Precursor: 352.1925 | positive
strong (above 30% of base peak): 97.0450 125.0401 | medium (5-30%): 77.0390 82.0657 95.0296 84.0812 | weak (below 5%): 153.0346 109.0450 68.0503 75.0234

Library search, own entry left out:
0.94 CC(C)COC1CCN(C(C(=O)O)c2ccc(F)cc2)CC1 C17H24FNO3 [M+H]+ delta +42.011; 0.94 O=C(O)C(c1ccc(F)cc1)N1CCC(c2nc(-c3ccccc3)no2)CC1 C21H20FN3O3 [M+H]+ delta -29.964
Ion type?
[M+H]+
What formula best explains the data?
C19H26FNO4
Annotated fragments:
153.0346 C8H6FO2+, 125.0401 C7H6FO+, 97.0450 C6H6F+, 95.0296 C6H4F+, 84.0812 C5H10N+, 82.0657 C5H8N+, 77.0390 C6H5+
Proposed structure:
C(C(=O)O)(c1ccc(F)cc1)N1CCC(OCC2CCCCO2)CC1
MS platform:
Bruker timsTOF Pro 2
CE:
60 eV
Collision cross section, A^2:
185.3
